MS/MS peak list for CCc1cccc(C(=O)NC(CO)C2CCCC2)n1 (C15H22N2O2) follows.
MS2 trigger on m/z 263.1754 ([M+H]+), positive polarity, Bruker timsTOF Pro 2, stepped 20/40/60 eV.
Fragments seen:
high, >30%: m/z 79.0554, 95.0865, 106.0660, 112.1129, 133.0770, 152.0720, 245.1656, 263.1762
